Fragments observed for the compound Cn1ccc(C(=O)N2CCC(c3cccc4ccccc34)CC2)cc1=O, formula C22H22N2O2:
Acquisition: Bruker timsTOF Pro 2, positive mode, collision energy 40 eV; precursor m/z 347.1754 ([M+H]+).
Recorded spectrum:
136.040:999 108.045:274 110.061:200 347.176:157 80.050:148 177.066:88 138.056:71 219.114:61 165.067:45 167.086:44 78.034:29 141.070:26 122.060:23 175.087:22
Ion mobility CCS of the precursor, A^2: 191.6
